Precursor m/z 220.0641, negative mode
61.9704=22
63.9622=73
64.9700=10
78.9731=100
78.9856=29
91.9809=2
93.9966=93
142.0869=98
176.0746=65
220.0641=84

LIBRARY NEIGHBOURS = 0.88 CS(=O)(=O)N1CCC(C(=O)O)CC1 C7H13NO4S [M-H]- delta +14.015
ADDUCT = [M-H]-
FORMULA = C8H15NO4S
FRAGMENTS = 142.0869 C7H12NO2-; 93.9966 CH4NO2S-; 78.9731 HNO2S-
SMILES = CS(=O)(=O)N1CCC(CC(=O)O)CC1
INSTRUMENT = Orbitrap ID-X, MSn scans merged into one pseudo-MS2
COLLISION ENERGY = NCE 20/30/40/60 merged
